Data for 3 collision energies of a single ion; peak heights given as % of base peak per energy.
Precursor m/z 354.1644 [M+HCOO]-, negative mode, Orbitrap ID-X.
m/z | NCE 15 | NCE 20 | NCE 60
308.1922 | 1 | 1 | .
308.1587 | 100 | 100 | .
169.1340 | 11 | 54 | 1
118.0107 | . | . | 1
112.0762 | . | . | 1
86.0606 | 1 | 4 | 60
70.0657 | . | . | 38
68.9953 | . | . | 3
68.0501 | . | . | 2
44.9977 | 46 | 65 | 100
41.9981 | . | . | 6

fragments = 308.1587 C13H21F3N3O2-; 169.1340 C9H17N2O-; 86.0606 C4H8NO-; 70.0657 C4H8N-
formula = C13H22F3N3O2
smiles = O=C(NC(C)C(F)(F)F)N1CCCN(C(=O)C(C)C)CC1
